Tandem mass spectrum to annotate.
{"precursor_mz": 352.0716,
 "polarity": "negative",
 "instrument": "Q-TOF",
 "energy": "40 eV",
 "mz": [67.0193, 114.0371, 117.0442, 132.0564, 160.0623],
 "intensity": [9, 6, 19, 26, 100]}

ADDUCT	[M-H]-
FORMULA	C16H12ClN7O
SMILES	Clc1ccc(-c2noc(Cn3nnnc3Cc3ccccn3)n2)cc1
